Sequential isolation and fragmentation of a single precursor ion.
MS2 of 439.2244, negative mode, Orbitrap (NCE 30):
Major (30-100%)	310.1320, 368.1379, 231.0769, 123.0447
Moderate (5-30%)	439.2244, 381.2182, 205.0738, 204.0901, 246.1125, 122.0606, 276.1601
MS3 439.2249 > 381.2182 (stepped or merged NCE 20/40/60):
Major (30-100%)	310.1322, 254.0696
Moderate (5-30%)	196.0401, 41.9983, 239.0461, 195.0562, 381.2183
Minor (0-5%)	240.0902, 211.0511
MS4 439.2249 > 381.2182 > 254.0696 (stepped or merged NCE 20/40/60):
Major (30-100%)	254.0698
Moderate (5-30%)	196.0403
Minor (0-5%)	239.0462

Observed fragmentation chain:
C25H31N2O5- -(C2H2O2)-> C23H29N2O3- -(C9H19)-> C14H10N2O3-
adduct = [M-H]-
formula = C25H32N2O5
smiles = COc1cccc(OCC(=O)Nc2ccc3c(c2)N(CCC(C)C)C(=O)C(C)(C)CO3)c1
